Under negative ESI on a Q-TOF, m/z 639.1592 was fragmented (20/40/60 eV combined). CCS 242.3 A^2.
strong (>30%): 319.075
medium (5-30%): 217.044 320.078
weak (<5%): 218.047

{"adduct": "[2M-H]-", "neutral_mass": "320.0831", "formula": "C15H16N2O4S", "fragments": "217.044 C11H9N2OS-", "smiles": "COC(CNC(=O)c1ccc(-c2cccs2)nc1C)C(=O)O"}
